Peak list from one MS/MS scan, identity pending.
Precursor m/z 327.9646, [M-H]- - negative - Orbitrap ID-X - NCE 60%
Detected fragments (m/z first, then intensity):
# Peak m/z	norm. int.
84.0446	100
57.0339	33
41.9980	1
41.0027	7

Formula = C12H12BrNO3S
Smiles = CC(=O)N1C(C(=O)O)CSC1c1cccc(Br)c1
